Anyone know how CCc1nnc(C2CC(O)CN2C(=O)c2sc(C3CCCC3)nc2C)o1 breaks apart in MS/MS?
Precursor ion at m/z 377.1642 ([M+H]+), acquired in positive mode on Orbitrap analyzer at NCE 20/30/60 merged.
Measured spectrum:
idx,Product m/z,I(rel),Ion
1,68.0492,21,C4H6N+
2,70.9949,12,
3,98.0058,7,C4H4NS+
4,166.0685,53,C9H12NS+
5,194.0633,100,C10H12NOS+
6,202.0865,3,
7,212.0741,8,
8,377.1648,6,C18H25N4O3S+
